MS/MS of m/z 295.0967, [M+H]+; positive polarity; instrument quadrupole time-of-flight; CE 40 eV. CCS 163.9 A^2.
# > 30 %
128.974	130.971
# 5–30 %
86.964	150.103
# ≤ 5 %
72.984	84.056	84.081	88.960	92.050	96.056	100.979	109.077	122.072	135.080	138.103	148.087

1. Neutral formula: C13H15ClN4O2
2. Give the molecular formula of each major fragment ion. 150.103 C8H12N3+; 128.974 C5H2ClO2+; 72.984 C3H2Cl+
3. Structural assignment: Cc1nc(C2CCCCN2C(=O)c2ccoc2Cl)n[nH]1
